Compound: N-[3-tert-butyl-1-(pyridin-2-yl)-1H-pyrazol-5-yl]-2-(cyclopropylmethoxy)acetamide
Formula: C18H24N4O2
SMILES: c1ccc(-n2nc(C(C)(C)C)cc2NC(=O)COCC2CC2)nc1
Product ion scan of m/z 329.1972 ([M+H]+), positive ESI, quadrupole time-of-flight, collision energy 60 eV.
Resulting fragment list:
    (78.034 0.978) C5H4N+
    (94.053 0.318)
    (134.071 0.217) C7H8N3+
    (144.056 0.427) C8H6N3+
    (146.072 0.278) C8H8N3+
    (161.083 1.000) C8H9N4+
    (173.083 0.342) C9H9N4+
    (201.114 0.454) C11H13N4+
Ion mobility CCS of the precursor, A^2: 185.3
